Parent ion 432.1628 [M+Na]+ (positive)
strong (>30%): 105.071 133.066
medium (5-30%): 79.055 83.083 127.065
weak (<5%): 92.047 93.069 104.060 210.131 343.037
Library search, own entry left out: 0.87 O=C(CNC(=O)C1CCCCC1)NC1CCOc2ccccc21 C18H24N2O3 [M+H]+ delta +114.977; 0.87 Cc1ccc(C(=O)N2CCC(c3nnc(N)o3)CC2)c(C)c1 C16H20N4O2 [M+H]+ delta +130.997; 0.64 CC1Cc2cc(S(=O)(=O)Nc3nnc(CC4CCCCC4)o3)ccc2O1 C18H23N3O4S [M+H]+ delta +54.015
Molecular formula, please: C21H23N5O4
How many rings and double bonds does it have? 13
Propose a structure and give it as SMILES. Cc1cc(C)cc(C(=O)N2CCCC(c3nc(-c4cn(C)c(=O)[nH]c4=O)no3)C2)c1
Instrument: Bruker timsTOF Pro 2
Energy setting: 60 eV
CCS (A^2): 204.5
